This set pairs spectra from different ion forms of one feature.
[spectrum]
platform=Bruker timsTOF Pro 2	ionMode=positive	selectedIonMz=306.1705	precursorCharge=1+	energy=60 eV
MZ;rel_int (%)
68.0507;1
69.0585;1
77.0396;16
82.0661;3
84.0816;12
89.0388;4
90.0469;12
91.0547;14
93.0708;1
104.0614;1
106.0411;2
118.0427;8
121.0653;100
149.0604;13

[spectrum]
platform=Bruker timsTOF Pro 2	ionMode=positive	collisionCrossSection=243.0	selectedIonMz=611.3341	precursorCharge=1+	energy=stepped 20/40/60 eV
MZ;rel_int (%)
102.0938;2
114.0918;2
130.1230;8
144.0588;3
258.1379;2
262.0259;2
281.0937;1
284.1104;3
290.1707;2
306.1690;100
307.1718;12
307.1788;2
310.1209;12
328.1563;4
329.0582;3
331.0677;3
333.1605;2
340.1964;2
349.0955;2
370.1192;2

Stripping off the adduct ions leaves 305.1632 from 306.1705 as [M+H]+, 305.1634 from 611.3341 as [2M+H]+.
- Which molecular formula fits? C17H23NO4
- Note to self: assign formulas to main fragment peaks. from the [2M+H]+ precursor, 144.0588 C10H8O+; 130.1230 C7H16NO+
- Compound: methyl 4-{2-[3-(ethoxymethyl)pyrrolidin-1-yl]-2-oxoethyl}benzoate
- Write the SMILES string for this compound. C1C(COCC)CCN1C(=O)Cc1ccc(C(=O)OC)cc1
